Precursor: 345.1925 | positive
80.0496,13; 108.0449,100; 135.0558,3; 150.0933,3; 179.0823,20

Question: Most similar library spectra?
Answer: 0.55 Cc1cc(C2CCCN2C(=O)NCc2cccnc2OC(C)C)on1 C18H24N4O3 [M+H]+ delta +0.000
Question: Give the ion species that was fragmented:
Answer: [M+H]+
Question: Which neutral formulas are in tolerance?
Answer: C18H24N4O3 (+1.1 ppm), C16H29N2O4P (-3.7 ppm), C16H23F3N4O (+8.2 ppm); 43 CHNOPSFCl formulas within 10 ppm
Question: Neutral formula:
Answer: C18H24N4O3
Question: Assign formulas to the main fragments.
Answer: 179.0823 C9H11N2O2+; 135.0558 C7H7N2O+; 108.0449 C6H6NO+; 80.0496 C5H6N+
Question: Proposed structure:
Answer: CC(C)Oc1ncccc1CNC(=O)c1n[nH]c2c1CC(C)OC2C
Question: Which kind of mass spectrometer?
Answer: Bruker timsTOF Pro 2
Question: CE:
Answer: 40 eV
Question: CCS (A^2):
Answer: 185.3
